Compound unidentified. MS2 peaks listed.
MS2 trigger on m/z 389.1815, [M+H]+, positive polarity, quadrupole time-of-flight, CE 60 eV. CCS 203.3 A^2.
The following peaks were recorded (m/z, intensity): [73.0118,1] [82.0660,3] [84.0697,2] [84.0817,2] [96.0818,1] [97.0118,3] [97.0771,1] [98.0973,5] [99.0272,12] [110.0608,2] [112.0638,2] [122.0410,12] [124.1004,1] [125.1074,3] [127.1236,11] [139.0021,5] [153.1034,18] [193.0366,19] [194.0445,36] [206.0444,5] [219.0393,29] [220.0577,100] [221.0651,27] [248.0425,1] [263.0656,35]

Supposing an [M+H]+ ion, M works out to 389.1815 - 1.0073 = 388.1742 Da.
Mass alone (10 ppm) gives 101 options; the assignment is C20H25FN4OS, error +2.4 ppm, RDBE 10.
Candidate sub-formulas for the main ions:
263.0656 C13H12FN2OS+, loss of C7H14N2
220.0577 C12H11FNS+, loss of C8H15N3O
219.0393 C11H8FN2S+, loss of C9H18N2O
206.0444 C11H9FNS+, loss of C9H17N3O
194.0445 C10H9FNS+, loss of C10H17N3O
153.1034 C8H13N2O+, loss of C12H13FN2S
127.1236 C7H15N2+, loss of C13H11FN2OS
98.0973 C6H12N+, loss of C14H14FN3OS
Cleavage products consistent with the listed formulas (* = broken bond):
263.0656 *C(=O)NC(C)c1sc(-c2ccc(F)cc2)nc1C
220.0577 *C(C)c1sc(-c2ccc(F)cc2)nc1C
194.0445 *c1sc(-c2ccc(F)cc2)nc1C
153.1034 *C(=O)N1CCN(C2CC2)CC1
Output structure Cc1nc(-c2ccc(F)cc2)sc1C(C)NC(=O)N1CCN(C2CC2)CC1, formula C20H25FN4OS.
